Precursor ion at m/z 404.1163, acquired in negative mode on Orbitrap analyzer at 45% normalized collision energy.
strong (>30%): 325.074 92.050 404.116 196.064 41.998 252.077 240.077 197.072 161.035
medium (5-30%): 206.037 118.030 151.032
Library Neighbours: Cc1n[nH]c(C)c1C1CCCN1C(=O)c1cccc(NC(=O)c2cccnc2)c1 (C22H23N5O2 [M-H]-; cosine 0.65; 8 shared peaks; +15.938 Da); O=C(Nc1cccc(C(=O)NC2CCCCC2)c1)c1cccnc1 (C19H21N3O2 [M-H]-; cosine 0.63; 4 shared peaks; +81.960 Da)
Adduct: [M-H]-
Formula: C23H20ClN3O2
Smiles: O=C(NCC1(c2ccc(Cl)cc2)CC1)c1ccc(NC(=O)c2ccncc2)cc1
